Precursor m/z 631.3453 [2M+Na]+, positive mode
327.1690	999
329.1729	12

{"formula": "C17H24N2O3", "fragments": "327.1690 C17H24N2NaO3+", "instrument": "Bruker timsTOF Pro 2", "collision_energy": "20 eV", "ccs": "245.8"}
